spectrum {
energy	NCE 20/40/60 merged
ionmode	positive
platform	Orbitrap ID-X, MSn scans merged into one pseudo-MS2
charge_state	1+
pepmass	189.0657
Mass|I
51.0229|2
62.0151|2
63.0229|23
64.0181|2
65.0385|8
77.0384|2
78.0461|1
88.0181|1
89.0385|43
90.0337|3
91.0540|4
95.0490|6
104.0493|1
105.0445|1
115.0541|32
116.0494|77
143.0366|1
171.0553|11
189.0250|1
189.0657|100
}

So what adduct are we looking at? [M+H]+
Which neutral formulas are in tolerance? C10H8N2O2 (-0.8 ppm), C7H12ClF3 (+2.5 ppm), C5H9ClN6 (+3.7 ppm)
Deduce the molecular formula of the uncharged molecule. C10H8N2O2
Determine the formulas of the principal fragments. 171.0553 C10H7N2O+
What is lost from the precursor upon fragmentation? H2O (water) to 171.0553
Give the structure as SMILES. c1(C(=O)O)cc(-c2ccccc2)n[nH]1
